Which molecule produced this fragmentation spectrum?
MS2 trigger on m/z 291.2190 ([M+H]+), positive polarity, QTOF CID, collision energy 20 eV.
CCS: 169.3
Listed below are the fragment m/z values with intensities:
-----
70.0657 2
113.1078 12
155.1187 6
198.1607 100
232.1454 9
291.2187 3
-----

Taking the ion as [M+H]+, the neutral mass is 291.2190 - 1.0073 = 290.2117 Da.
Neutral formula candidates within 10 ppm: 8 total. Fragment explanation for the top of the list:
C13H27FN4O2 -0.3 ppm, 93%
C16H26N4O +3.7 ppm, 100%
C13H30N4OS -8.0 ppm, 93%
Record: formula C16H26N4O; mass accuracy +3.7 ppm; RDBE 6; chosen by fragment support.
Breaking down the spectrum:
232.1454 C13H18N3O+, loss of C3H9N
198.1607 C10H20N3O+, loss of C6H7N
155.1187 C8H15N2O+, loss of C8H12N2
113.1078 C6H13N2+, loss of C10H14N2O
The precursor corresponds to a C16H26N4O species with structure O=C(NC(C)C)NC1CCN(CCc2ccncc2)CC1.
